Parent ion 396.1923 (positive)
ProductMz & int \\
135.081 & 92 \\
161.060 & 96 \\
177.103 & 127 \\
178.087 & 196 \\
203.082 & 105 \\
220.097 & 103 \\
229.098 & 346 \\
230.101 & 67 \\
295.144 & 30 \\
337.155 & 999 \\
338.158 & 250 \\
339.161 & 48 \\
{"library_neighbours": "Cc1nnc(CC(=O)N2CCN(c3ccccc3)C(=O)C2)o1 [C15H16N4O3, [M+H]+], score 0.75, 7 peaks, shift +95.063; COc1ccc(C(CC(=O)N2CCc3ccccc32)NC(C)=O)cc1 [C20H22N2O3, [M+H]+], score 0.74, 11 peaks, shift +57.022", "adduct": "[M+H]+", "formula": "C22H25N3O4", "precursor_ion": "C22H26N3O4+", "fragments": "337.155 C20H21N2O3+; 229.098 C13H13N2O2+; 178.087 C10H12NO2+", "rdbe": "12", "smiles": "COc1ccc(C(CC(=O)Nc2ccc3c(c2)CCN3C(C)=O)NC(C)=O)cc1", "instrument": "Bruker timsTOF Pro 2", "collision_energy": "20 eV", "ccs": "198.1"}
